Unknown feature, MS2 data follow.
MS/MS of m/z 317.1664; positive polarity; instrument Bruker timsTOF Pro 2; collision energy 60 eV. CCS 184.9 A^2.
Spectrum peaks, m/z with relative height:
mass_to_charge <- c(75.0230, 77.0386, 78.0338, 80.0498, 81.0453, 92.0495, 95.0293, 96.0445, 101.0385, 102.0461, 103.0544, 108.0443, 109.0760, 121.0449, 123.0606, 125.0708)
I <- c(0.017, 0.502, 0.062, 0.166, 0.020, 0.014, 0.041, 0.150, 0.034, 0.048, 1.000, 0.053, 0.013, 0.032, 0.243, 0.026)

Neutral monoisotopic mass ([M+H]+): 317.1664 - 1.0073 = 316.1591 Da
34 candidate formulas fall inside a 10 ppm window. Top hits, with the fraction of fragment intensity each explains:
C11H21FN8S -0.8 ppm, 100%
C18H21FN2O2 +1.3 ppm, 100%
C18H24N2OS -5.7 ppm, 100%
C14H17FN8 +9.8 ppm, 100%
C18H21FN2O2 and C14H17FN8 explain the fragments about equally well. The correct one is C18H21FN2O2 (+1.3 ppm, RDBE 9).
Can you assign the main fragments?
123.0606 C8H8F+, loss of C10H14N2O2
108.0443 C6H6NO+, loss of C12H16FNO
103.0544 C8H7+, loss of C10H15FN2O2
96.0445 C5H6NO+, loss of C13H16FNO
80.0498 C5H6N+, loss of C13H16FNO2
78.0338 C5H4N+, loss of C13H18FNO2
77.0386 C6H5+, loss of C12H17FN2O2; phenyl
Structural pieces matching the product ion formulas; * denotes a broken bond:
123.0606 *C(C)c1cccc(F)c1
108.0443 *Cc1ccnc(O*)c1
103.0544 *c1cccc(C(*)C)c1
96.0445 *Oc1cc(*)ccn1
Result: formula C18H21FN2O2, SMILES c1c(F)cccc1C(C)NCc1ccnc(OC2CCOC2)c1
